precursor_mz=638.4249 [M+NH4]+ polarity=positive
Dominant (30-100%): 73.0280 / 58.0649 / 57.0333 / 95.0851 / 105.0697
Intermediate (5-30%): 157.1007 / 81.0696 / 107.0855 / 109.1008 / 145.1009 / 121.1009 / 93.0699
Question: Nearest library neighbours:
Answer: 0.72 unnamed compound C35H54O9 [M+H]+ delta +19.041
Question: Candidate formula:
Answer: C35H56O9
Question: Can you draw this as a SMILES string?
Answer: CC1CC2OC3(OC2C(C)(C)O)C1C1(C)CCC24CC25CCC(OC2OCC(O)C(O)C2O)C(C)(C)C5CCC4C1(C)C3O
Question: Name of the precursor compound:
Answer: Cimigenol 3-O-beta-D-xylopyranoside
Question: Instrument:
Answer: Orbitrap ID-X
Question: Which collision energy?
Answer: NCE 60%
